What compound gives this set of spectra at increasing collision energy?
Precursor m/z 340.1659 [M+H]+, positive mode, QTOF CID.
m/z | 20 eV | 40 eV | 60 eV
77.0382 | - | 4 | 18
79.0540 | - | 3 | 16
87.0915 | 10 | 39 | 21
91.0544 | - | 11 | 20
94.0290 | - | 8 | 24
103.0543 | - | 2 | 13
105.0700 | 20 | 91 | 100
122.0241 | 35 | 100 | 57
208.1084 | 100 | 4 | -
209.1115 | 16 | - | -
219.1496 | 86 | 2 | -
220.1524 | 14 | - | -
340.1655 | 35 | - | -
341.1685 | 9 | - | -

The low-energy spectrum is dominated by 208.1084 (C10H14N3O2+), the high-energy spectrum by 105.0700 (C8H9+).
Major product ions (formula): 219.1496 C13H19N2O+, 208.1084 C10H14N3O2+, 122.0241 C6H4NO2+, 105.0700 C8H9+, 103.0543 C8H7+, 94.0290 C5H4NO+, 91.0544 C7H7+, 87.0915 C4H11N2+. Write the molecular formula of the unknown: C19H21N3O3. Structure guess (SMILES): Cc1ccccc1CC(=O)N1CCN(C(=O)c2ccc(=O)[nH]c2)CC1.
